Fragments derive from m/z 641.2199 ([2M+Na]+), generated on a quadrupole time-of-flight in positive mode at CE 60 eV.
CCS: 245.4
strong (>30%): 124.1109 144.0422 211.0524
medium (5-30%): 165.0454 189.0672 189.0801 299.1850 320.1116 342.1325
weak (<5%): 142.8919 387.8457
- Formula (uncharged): C14H19N3O3S
- Tentative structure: Cc1c(S(=O)(=O)Nc2c(C)cccc2O)c(C)nn1CC
